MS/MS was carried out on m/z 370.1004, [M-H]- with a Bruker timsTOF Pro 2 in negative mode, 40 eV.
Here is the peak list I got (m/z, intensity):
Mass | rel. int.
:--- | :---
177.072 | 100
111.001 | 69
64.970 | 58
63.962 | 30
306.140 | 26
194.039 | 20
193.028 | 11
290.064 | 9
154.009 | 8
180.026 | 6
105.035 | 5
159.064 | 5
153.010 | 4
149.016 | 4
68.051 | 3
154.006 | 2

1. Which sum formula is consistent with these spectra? C16H22ClN3O3S
2. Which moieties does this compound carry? amide, tertiary amine, sulfonamide, benzene ring, pyrrolidine, aryl chloride
3. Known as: 1-(3-chlorobenzoyl)-N-[2-(pyrrolidin-1-yl)ethyl]azetidine-3-sulfonamide
4. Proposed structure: O=C(c1cccc(Cl)c1)N1CC(S(=O)(=O)NCCN2CCCC2)C1
